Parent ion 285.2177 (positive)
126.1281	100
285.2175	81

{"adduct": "[M+H]+", "formula": "C15H28N2O3", "smiles": "CCC(C)C(NC(=O)C(C)N1CCCCCC1)C(=O)O", "instrument": "Bruker timsTOF Pro 2", "collision_energy": "20 eV", "ccs": "170.8"}
